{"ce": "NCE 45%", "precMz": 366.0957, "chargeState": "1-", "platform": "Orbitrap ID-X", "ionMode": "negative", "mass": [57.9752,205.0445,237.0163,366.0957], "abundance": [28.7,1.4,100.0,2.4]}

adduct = [M-H]-
formula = C16H21N3O3S2
fragments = 237.0163 C10H9N2OS2-
smiles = O=C(CCCSc1nc2sc3c(c2c(=O)[nH]1)CCCC3)NCCO
